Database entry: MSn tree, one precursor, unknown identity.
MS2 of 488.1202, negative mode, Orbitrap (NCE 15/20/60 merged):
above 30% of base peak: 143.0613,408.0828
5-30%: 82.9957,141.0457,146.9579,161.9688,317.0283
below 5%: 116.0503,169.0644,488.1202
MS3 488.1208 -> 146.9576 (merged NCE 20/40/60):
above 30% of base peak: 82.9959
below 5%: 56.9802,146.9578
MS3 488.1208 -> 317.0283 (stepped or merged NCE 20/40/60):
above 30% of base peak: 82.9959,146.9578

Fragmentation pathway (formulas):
C25H22N5O2S2- -(C21H19N5)-> C4H3O2S2-
C25H22N5O2S2- -(C11H11N2)-> C14H11N3O2S2-
1. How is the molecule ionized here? [M-H]-
2. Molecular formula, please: C25H23N5O2S2
3. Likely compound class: Organoheterocyclic compounds > Benzodiazepines > 1,4-benzodiazepines
4. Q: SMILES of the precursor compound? N#Cc1ccc2c(c1)CN(S(=O)(=O)c1cccs1)C(Cc1ccccc1)CN2Cc1cnc[nH]1
